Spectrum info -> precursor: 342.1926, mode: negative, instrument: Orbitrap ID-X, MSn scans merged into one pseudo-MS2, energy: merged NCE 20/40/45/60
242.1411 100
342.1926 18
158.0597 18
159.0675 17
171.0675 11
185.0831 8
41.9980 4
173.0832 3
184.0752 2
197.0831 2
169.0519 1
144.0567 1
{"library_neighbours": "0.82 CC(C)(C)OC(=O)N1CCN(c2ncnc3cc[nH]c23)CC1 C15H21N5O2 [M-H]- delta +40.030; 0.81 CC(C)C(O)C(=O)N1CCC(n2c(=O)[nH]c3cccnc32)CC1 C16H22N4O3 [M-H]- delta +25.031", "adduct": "[M-H]-", "neutral_mass": "343.2008", "formula": "C18H25N5O2", "fragments": "242.1411 C13H16N5-, 185.0831 C10H9N4-, 171.0675 C9H7N4-, 159.0675 C8H7N4-, 158.0597 C8H6N4-", "smiles": "CC(C)(C)OC(=O)N1CCCN(c2cc(-c3ccncc3)[nH]n2)CC1"}
